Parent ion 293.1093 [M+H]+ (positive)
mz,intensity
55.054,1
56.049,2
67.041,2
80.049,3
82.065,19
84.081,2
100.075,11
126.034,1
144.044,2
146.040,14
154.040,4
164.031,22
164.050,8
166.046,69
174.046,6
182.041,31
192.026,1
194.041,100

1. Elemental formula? C15H14F2N2O2
2. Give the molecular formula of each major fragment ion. 194.041 C10H6F2NO+, 166.046 C9H6F2N+, 164.031 C9H4F2N+, 146.040 C9H5FN+, 82.065 C5H8N+
3. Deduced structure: O=C(c1cnc2c(F)ccc(F)c2c1)N1CCCC(O)C1
4. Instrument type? Orbitrap ID-X
5. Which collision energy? 60% (normalized)
